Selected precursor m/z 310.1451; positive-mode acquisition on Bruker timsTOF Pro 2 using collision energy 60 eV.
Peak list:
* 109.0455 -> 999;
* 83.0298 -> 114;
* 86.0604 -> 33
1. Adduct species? [M+H]+
2. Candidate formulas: C16H20FNO4 (+0.6 ppm), C10H24N5O2PS (-3.3 ppm), C19H19NO3 (+4.3 ppm); 30 CHNOPSFCl formulas within 10 ppm
3. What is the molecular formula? C16H20FNO4
4. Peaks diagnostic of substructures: 109.0455 = fluorobenzyl
5. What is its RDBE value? 7
6. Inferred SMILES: CC(CCc1cccc(F)c1)C(=O)N1CCOC(C(=O)O)C1
7. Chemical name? 4-[4-(3-fluorophenyl)-2-methylbutanoyl]morpholine-2-carboxylic acid
